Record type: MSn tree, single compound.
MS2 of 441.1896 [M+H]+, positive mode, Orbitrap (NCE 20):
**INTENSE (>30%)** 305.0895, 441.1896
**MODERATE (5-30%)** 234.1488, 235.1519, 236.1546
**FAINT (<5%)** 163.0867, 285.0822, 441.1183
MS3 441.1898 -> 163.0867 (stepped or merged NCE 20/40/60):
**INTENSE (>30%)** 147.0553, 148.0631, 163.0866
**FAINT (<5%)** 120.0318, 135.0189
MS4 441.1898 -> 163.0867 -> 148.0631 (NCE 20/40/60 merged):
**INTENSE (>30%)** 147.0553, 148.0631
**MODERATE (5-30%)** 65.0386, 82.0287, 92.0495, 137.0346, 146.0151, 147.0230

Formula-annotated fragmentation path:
C24H24F3N4O+ -(C15H13F3N2)-> C9H11N2O+ -(CH3)-> C8H8N2O+
{"formula": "C24H23F3N4O", "smiles": "N1(c2nccc(-c3cc(F)ccc3F)c2C(=O)Nc2ccc(C(C)C)nc2)CCC(F)C1", "name": "Nav1.1 activator 1"}
